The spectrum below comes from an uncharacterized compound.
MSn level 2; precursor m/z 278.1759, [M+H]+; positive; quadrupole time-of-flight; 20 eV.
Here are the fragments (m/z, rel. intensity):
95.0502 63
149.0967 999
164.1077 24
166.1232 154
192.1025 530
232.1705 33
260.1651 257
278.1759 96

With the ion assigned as [M+H]+, the free molecule has mass 278.1759 - 1.0073 = 277.1686.
Only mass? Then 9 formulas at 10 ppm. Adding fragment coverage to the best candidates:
C16H23NO3 +3.0 ppm, 97%
C14H20FN5 -6.0 ppm, 0%
C11H24ClN5O +6.1 ppm, 38%
C10H24N5O2P +6.7 ppm, 33%
C9H20FN7O2 +8.6 ppm, 83%
Result: C16H23NO3 explains the most MS/MS signal at +3.0 ppm, RDBE 6.
Given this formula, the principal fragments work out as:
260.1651 C16H22NO2+, loss of water (H2O)
192.1025 C11H14NO2+, loss of C5H10O
166.1232 C10H16NO+, loss of C6H8O2
149.0967 C10H13O+, loss of C6H11NO2
95.0502 C6H7O+, loss of C10H17NO2
Candidate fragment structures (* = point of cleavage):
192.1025 *C(=O)NCCc1cc(C)c(O)c(C)c1
166.1232 *NCCc1cc(C)c(O)c(C)c1
149.0967 *CCc1cc(C)c(O)c(C)c1
95.0502 *C(=O)C1(*)CCCC1
Spectrum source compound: Cc1cc(CCNC(=O)C2(O)CCCC2)cc(C)c1O, C16H23NO3.
